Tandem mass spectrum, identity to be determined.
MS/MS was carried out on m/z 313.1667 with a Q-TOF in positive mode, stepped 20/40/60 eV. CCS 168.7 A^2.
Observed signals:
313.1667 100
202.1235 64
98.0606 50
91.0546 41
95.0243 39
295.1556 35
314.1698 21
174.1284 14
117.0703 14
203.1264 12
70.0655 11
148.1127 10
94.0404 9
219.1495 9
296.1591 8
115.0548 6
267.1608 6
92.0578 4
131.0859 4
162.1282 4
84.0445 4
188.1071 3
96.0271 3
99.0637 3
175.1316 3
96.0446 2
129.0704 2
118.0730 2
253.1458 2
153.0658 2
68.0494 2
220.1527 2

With [M+H]+ as the ion type, we get M = 313.1667 - 1.0073 = 312.1594.
Against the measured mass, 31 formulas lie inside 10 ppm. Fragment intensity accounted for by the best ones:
C14H21FN4O3 -1.1 ppm, 74%
C17H20N4O2 +2.6 ppm, 85%
C15H25N2O3P -2.7 ppm, 71%
C10H17FN10O +7.5 ppm, 84%
C14H24N4O2S -8.2 ppm, 74%
Under C17H20N4O2, m/z 267.1608 reads as C16H19N4+; under C10H17FN10O it has no valid formula.
C17H20N4O2 (+2.6 ppm, RDBE 10) gives the best fit to the product ions.
Observed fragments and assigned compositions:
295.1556 C17H19N4O+, loss of water (H2O)
202.1235 C13H16NO+, loss of C4H5N3O
174.1284 C12H16N+, loss of C5H5N3O2
148.1127 C10H14N+, loss of C7H7N3O2
117.0703 C9H9+, loss of C8H12N4O2
98.0606 C5H8NO+, loss of C12H13N3O
95.0243 C4H3N2O+, loss of C13H18N2O
91.0546 C7H7+, loss of C10H14N4O2; benzyl/tropylium
70.0655 C4H8N+, loss of C13H13N3O2; pyrrolinium (proline/pyrrolidine immonium)
Conclusion: N-[2-oxo-1-(3-phenylpropyl)pyrrolidin-3-yl]-1H-pyrazole-3-carboxamide, C17H20N4O2, O=C1C(NC(=O)c2cc[nH]n2)CCN1CCCc1ccccc1.
